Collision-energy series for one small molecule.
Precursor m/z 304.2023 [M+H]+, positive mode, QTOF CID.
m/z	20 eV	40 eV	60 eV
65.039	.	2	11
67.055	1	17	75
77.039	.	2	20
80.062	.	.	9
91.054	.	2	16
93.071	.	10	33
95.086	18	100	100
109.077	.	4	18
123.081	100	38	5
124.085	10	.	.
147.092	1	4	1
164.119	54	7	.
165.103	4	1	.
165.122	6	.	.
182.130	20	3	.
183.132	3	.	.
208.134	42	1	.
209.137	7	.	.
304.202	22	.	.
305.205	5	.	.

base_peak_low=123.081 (C8H11O+); base_peak_high=95.086 (C7H11+)
FORMULA	C17H25N3O2
SMILES	C1(c2cnn(C)c2C)OCCC1NC(=O)C1=CCCCCC1
NAME	N-[(2R,3S)-2-(1,5-dimethyl-1H-pyrazol-4-yl)oxolan-3-yl]cyclohept-1-ene-1-carboxamide
